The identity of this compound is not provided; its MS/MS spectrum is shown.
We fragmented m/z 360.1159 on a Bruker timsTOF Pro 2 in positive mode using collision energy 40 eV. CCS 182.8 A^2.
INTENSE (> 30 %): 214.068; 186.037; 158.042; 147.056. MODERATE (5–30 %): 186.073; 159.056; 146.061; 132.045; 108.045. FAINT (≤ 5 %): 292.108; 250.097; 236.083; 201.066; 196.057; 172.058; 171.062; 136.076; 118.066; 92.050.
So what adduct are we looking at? [M+H]+. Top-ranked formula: C18H15F2N3O3. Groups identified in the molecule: amide, benzene ring. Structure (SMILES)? O(c1ccc(NC(=O)CCn2ncc(=O)c3ccccc32)cc1)C(F)F. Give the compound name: N-[4-(difluoromethoxy)phenyl]-3-(4-oxo-1,4-dihydrocinnolin-1-yl)propanamide.
